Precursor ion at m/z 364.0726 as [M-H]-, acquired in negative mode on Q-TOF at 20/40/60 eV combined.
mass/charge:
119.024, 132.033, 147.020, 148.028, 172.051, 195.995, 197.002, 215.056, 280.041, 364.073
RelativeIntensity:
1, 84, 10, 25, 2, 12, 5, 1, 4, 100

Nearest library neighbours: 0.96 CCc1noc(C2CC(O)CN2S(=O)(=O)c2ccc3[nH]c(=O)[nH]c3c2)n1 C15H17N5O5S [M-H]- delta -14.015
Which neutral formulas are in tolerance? C14H15N5O5S (+1.3 ppm), C17H14F3N3OS (-3.0 ppm), C13H17ClF5NO3 (-5.0 ppm), C9H19Cl2F2N7S (+8.5 ppm); 127 CHNOPSFCl formulas within 10 ppm
Which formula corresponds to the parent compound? C14H15N5O5S
Fragment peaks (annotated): 280.041 C11H10N3O4S-, 197.002 C7H5N2O3S-
Report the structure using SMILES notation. c1cc2[nH]c(=O)[nH]c2cc1S(=O)(=O)N1CC(O)CC1c1nc(C)no1
